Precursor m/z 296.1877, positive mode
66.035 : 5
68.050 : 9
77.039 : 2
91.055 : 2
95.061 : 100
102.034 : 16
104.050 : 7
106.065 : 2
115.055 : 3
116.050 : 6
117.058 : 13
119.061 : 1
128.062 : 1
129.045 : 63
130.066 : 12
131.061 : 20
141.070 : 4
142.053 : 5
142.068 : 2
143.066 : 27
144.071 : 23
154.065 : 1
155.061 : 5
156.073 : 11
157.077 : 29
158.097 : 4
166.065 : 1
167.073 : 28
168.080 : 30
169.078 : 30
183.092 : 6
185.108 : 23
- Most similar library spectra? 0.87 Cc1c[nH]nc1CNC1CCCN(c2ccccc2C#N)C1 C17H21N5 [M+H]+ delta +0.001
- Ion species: [M+H]+
- Formula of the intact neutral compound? C17H21N5
- Major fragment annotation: 168.080 C12H10N+; 129.045 C8H5N2+; 95.061 C5H7N2+
- Molecular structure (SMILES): Cc1n[nH]cc1CNC1CCCN(c2ccccc2C#N)C1
- Instrument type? Bruker timsTOF Pro 2
- Collision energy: 60 eV
- Collision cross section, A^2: 171.1
